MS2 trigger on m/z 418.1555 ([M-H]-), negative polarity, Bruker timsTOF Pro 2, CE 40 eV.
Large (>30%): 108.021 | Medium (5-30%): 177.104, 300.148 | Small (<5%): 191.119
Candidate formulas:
C19H25N5O4S (+0.1 ppm), C14H28F2N3O7P (-1.2 ppm), C20H26N3O5P (+4.2 ppm), C19H30FNO4S2 (+6.6 ppm); 142 CHNOPSFCl formulas within 10 ppm
Molecular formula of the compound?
C19H25N5O4S
Q: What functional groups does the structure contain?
sulfone, methoxy, aniline nitrogen, urea, benzene ring, piperazine, pyrazole
Assigned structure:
COc1ccccc1N1CCN(C(=O)Nc2ccnn2C2CCS(=O)(=O)C2)CC1
Which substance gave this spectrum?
N-[1-(1,1-dioxo-1lambda6-thiolan-3-yl)-1H-pyrazol-5-yl]-4-(2-methoxyphenyl)piperazine-1-carboxamide
